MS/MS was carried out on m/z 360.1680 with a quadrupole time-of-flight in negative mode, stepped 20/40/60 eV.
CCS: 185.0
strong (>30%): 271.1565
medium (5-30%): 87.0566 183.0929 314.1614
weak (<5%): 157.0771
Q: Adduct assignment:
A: [M+HCOO]-
Q: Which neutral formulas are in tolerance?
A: C16H21N5O2 (+0.9 ppm), C16H29NOS2 (+2.3 ppm), C14H26N3O3P (-4.4 ppm), C10H23F2N5O4 (-6.4 ppm), C9H26N5O5P (+8.4 ppm); 24 CHNOPSFCl formulas within 10 ppm
Q: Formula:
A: C16H21N5O2
Q: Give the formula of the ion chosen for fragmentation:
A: C17H22N5O4-
Q: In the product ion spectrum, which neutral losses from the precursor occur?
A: CH2O2 (formic acid from the adduct) to 314.1614
Q: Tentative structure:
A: Cc1c(C(C)NC(=O)C(C)NC(N)=O)cnn1-c1ccccc1
